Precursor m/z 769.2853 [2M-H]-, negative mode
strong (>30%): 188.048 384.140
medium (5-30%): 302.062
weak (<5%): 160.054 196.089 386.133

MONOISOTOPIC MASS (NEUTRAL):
385.1460
What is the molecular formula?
C20H23N3O3S
Compute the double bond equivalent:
11
Structure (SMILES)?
n1(C2CCCCC2)c(C)nnc1SCc1cc(=O)oc2c(C)c(O)ccc12
Instrument:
Bruker timsTOF Pro 2
Which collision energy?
60 eV
Collision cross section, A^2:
268.5
